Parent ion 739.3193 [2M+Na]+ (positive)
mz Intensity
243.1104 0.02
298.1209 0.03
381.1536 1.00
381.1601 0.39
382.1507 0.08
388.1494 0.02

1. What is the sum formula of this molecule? C18H22N4O4
2. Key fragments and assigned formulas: 381.1536 C18H22N4NaO4+
3. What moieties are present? amide, methoxy, urea, benzene ring, piperazine
4. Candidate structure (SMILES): COc1ccc(C(=O)N2CCN(C(=O)NCc3cc(C)on3)CC2)cc1
5. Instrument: Bruker timsTOF Pro 2
6. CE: 40 eV
7. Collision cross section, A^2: 261.8
